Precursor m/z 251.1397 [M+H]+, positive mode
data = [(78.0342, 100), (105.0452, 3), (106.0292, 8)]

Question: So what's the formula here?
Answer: C13H18N2O3
Question: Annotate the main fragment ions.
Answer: 106.0292 C6H4NO+, 78.0342 C5H4N+
Question: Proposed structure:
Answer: COC(=O)CCN(C(=O)c1ccccn1)C(C)C
Question: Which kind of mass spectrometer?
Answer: Bruker timsTOF Pro 2
Question: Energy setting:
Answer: 60 eV
Question: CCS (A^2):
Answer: 152.9
